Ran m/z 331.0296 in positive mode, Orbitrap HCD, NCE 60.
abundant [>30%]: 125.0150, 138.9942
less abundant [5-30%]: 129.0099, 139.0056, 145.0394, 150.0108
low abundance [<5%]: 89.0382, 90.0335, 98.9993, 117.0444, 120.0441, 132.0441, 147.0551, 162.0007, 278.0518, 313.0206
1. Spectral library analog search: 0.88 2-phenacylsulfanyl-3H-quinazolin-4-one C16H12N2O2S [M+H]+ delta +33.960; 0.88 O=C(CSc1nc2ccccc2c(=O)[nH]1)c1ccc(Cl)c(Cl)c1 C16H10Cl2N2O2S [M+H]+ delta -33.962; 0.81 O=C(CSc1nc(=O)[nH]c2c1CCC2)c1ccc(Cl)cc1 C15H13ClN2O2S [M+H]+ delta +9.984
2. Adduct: [M+H]+
3. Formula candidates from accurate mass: C10H12F2O8S (+0.7 ppm), C15H11N2O3PS (-1.4 ppm), C16H11ClN2O2S (-2.0 ppm), C10H10ClF3N2O5 (-2.2 ppm), C11H14ClF3N2S2 (-4.8 ppm); 60 CHNOPSFCl formulas within 5 ppm
4. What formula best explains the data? C16H11ClN2O2S
5. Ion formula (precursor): C16H12ClN2O2S+
6. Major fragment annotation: 162.0007 C8H4NOS+; 145.0394 C8H5N2O+; 138.9942 C7H4ClO+; 125.0150 C7H6Cl+; 89.0382 C7H5+
7. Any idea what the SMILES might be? c1cc(C(=O)CSc2nc(=O)c3ccccc3[nH]2)ccc1Cl
